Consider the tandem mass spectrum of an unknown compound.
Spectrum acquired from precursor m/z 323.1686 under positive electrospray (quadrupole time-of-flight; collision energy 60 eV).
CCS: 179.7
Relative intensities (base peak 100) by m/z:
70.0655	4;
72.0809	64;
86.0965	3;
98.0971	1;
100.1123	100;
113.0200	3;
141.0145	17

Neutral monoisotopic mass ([M+H]+): 323.1686 - 1.0073 = 322.1613 Da
My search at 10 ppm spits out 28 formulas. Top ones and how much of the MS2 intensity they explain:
C11H18N10O2 -0.3 ppm, 100%
C16H20F2N4O +2.5 ppm, 100%
C9H17F3N10 +7.3 ppm, 100%
While C16H20F2N4O and C11H18N10O2 explain an equal share of the peaks, the assignment goes to C16H20F2N4O (+2.5 ppm, RDBE 8).
Which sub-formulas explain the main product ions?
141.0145 C7H3F2O+, loss of C9H18N4
100.1123 C6H14N+, loss of C10H7F2N3O
72.0809 C4H10N+, loss of C12H11F2N3O
70.0655 C4H8N+, loss of C12H13F2N3O
Assign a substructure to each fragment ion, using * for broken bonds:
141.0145 *C(=O)c1c(F)cccc1F
100.1123 *CCN(CC)CC
72.0809 *N(CC)CC
70.0655 *N(CC)CC
Formula C16H20F2N4O - structure CCN(CC)CCn1cc(NC(=O)c2c(F)cccc2F)cn1.
